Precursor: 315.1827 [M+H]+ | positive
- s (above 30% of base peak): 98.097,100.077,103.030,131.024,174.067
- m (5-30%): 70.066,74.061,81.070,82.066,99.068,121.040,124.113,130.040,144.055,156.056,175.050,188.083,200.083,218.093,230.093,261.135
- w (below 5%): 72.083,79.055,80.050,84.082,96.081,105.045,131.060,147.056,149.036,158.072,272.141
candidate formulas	C17H22N4O2 (+3.7 ppm), C9H27ClN8S (-4.4 ppm), C17H30OS2 (+5.1 ppm), C12H28FN2O4P (-5.2 ppm), C12H23ClN8 (+6.4 ppm); 26 CHNOPSFCl formulas within 10 ppm
formula	C17H22N4O2
precursor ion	C17H23N4O2+
fragments	174.067 C9H8N3O+, 131.024 C7H3N2O+, 103.030 C6H3N2+
diagnostic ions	100.077 = methylene-morpholinium
groups	amide, tertiary amine, nitrile, pyridine, morpholine
smiles	CN(CC1CC1)CC1CN(C(=O)c2ccc(C#N)cn2)CCO1
instrument	Bruker timsTOF Pro 2
collision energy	40 eV
ccs	177.3
